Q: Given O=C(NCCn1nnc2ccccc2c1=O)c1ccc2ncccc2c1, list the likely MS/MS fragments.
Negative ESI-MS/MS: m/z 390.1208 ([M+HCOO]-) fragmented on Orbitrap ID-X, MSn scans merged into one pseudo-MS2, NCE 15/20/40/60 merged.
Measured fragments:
mz_array = [44.9977, 146.0358, 118.0298, 90.0349, 344.1152, 41.9984, 50.0035, 64.0192]
intensity_array = [999, 873, 547, 509, 253, 140, 107, 37]
